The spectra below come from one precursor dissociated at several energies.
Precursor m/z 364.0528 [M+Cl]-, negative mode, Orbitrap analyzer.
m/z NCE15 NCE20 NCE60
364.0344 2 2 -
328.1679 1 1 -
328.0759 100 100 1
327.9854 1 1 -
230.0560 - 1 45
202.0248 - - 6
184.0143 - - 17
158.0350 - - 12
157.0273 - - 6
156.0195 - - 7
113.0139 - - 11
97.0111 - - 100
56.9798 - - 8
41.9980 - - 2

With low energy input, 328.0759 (C16H14N3O3S-) is the prominent product ion; with high energy input, 97.0111 (C5H5S-) is.
FORMULA	C16H15N3O3S
SMILES	CCOC(=O)c1cnn2ccc(NC(=O)c3cc(C)cs3)cc12
